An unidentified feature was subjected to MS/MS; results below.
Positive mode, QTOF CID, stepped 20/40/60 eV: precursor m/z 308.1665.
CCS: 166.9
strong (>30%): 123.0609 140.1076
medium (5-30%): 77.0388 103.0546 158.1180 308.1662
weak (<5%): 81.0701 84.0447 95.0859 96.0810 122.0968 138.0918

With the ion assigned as [M+H]+, the free molecule has mass 308.1665 - 1.0073 = 307.1592.
Formula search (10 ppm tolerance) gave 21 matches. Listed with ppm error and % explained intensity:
C17H22FNO3 +2.8 ppm, 100%
C11H23FN5O2P +6.1 ppm, 87%
C10H19F2N7O2 +7.8 ppm, 87%
Most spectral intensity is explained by C17H22FNO3; it sits at +2.8 ppm with RDBE 7.
So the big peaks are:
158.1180 C8H16NO2+, loss of C9H7FO
140.1076 C8H14NO+, loss of C9H9FO2
123.0609 C8H8F+, loss of C9H15NO3
103.0546 C8H7+, loss of C9H16FNO3
77.0388 C6H5+, loss of C11H18FNO3; phenyl
Structural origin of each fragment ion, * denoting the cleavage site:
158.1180 *N1CCCCC1CCC(=O)O
123.0609 *C(C)c1ccccc1F
103.0546 *c1ccccc1C(*)C
77.0388 *c1ccccc1*
The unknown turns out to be 3-{1-[2-(2-fluorophenyl)propanoyl]piperidin-2-yl}propanoic acid; its formula is C17H22FNO3 and its SMILES is C(CC1CCCCN1C(=O)C(C)c1ccccc1F)C(=O)O.
